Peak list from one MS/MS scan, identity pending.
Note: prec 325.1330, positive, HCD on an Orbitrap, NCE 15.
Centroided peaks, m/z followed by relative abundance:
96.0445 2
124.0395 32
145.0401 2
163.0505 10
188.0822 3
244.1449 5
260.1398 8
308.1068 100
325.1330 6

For [M+H]+ the neutral molecule weighs 325.1330 - 1.0073 = 324.1257.
For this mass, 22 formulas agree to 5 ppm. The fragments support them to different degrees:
C14H20N4O3S +0.3 ppm, 100%
C12H14F2N8O -0.4 ppm, 66%
C14H17F5N2O -1.2 ppm, 65%
C12H22FN2O5P +2.1 ppm, 83%
The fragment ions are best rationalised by C14H20N4O3S (delta +0.3 ppm, RDBE 7).
Fragment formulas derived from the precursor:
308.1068 C14H18N3O3S+, loss of ammonia (H3N)
244.1449 C14H18N3O+, loss of H3NO2S
188.0822 C10H10N3O+, loss of C4H11NO2S
Conclusion: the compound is CC(C)CCN(C)C(=O)c1nc(S(N)(=O)=O)c2ccccn12, formula C14H20N4O3S.
Positional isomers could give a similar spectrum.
